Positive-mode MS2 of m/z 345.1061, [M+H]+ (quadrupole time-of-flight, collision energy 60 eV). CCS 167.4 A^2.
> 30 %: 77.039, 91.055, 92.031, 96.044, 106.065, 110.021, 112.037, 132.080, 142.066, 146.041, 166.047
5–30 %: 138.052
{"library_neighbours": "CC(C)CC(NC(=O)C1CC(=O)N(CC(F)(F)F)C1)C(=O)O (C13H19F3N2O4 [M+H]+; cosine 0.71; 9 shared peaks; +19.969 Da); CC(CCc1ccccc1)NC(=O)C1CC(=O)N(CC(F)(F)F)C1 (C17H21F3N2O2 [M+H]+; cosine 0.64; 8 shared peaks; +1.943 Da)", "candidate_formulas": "C15H15F3N2O4 (+1.3 ppm), C13H17F5N2OS (+1.9 ppm), C13H12N8O4 (+2.0 ppm), C11H22FN2O5PS (+5.0 ppm), C16H16F4N2S (+5.2 ppm); 93 CHNOPSFCl formulas within 10 ppm", "formula": "C15H15F3N2O4", "diagnostic_ions": "77.039 = phenyl", "smiles": "O=C(O)Cc1cccc(NC(=O)C2CC(=O)N(CC(F)(F)F)C2)c1"}
